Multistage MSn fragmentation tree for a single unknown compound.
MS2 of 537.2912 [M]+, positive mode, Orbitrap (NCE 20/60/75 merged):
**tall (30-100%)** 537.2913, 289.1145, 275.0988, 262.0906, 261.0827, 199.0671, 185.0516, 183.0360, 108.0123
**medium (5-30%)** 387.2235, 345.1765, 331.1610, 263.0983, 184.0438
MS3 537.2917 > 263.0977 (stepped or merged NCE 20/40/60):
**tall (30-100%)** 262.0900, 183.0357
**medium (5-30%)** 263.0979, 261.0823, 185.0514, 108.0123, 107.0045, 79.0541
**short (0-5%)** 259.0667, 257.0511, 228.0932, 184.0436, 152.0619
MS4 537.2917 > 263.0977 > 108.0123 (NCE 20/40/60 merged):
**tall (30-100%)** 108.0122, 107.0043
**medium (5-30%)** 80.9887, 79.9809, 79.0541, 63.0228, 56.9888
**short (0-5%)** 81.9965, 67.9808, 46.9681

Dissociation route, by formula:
C36H42O2P+ -(C18H26O2)-> C18H16P+
FORMULA: C36H42O2P+
SMILES: c1ccccc1[P+](CCCCCCCCCCC1=CC(=O)C(C)=C(C)C1=O)(c1ccccc1)c1ccccc1
NAME: SKQ-1 ion
